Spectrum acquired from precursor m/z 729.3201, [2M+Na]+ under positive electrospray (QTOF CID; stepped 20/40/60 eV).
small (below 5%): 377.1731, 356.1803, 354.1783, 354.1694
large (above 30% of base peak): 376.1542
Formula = C19H20FN5O
Fragments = 376.1542 C19H20FN5NaO+
